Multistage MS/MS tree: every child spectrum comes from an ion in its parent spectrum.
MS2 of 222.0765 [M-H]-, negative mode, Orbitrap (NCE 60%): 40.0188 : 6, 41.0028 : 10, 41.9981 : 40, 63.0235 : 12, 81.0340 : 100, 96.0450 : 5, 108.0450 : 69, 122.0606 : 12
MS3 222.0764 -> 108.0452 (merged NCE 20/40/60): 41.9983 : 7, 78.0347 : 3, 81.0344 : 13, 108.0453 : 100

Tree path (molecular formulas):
C11H12NO4- -(C5H6O3)-> C6H6NO-
Question: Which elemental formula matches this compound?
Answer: C11H13NO4
Question: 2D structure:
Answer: Cc1occc1C(=O)NC1(C(=O)O)CCC1
